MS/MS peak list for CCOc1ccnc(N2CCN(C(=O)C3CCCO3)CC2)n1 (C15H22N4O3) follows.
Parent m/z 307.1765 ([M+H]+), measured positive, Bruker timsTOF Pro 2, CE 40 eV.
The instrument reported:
71.0502(17%) (C4H7O+)
95.0246(2%) (C4H3N2O+)
112.0513(2%)
136.0516(4%) (C6H6N3O+)
138.0672(100%) (C6H8N3O+)
140.0820(5%) (C6H10N3O+)
142.0871(5%) (C7H12NO2+)
164.0825(17%) (C8H10N3O+)
166.0982(31%) (C8H12N3O+)
181.1094(14%) (C8H13N4O+)
192.1136(3%) (C10H14N3O+)
209.1406(39%) (C10H17N4O+)
